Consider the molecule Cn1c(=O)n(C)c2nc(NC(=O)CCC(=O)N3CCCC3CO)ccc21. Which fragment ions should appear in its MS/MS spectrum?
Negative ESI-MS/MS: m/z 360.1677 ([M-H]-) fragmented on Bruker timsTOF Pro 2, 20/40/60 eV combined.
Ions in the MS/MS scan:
161.0490 3 | 162.0545 100 C9H8NO2- | 177.0766 39 C8H9N4O- | 189.0473 5 | 233.1059 7 C11H13N4O2- | 244.0608 3 | 259.0836 93 C12H11N4O3- | 360.1666 12 C17H22N5O4-
